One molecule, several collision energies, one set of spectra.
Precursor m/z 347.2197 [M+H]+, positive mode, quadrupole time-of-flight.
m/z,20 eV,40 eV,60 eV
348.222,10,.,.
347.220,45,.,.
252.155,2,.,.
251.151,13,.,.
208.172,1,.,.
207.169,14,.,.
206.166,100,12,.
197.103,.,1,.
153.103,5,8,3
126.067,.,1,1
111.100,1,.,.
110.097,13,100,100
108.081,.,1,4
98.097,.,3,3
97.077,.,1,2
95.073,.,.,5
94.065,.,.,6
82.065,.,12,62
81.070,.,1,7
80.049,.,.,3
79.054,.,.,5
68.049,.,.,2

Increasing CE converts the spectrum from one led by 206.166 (C12H20N3+) to one led by 110.097 (C7H12N+).
{"fragments": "251.151 C12H19N4O2+, 206.166 C12H20N3+, 110.097 C7H12N+, 82.065 C5H8N+", "formula": "C17H26N6O2", "smiles": "C(c1nc(CC(=O)NC)no1)N1CCCCC1Cn1nc(C)cc1C"}
